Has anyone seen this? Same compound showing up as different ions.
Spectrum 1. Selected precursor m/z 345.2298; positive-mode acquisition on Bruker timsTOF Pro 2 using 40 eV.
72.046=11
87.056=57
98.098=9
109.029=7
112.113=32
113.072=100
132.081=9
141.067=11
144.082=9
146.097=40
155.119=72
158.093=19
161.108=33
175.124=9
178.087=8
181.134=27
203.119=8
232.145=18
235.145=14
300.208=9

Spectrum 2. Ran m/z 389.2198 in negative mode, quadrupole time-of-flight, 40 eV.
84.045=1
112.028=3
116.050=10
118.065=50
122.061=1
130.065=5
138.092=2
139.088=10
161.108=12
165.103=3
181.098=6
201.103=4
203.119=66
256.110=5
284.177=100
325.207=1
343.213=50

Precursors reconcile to 344.2225 from 345.2298 as [M+H]+; 344.2216 from 389.2198 as [M+HCOO]-.
Formula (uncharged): C19H28N4O2. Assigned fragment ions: from the [M+HCOO]- precursor, 343.213 C19H27N4O2-, 284.177 C17H22N3O-, 203.119 C12H15N2O-, 161.108 C10H13N2-, 118.065 C8H8N-. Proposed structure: NC(=O)CN(CC(=O)NCCN1CCc2ccccc21)C1CCCC1. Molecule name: 2-[(carbamoylmethyl)(cyclopentyl)amino]-N-[2-(2,3-dihydro-1H-indol-1-yl)ethyl]acetamide.
